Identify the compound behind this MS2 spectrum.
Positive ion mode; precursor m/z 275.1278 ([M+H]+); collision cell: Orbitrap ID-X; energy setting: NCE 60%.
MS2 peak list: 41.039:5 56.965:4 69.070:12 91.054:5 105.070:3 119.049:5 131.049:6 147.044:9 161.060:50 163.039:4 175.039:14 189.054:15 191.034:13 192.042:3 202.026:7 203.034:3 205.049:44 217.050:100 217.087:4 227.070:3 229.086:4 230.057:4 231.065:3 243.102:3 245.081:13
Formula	C16H18O4
Smiles	COc1cc2oc(=O)ccc2c(OC)c1CC=C(C)C
Name	Toddaculin
Reported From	Toddalia asiatica
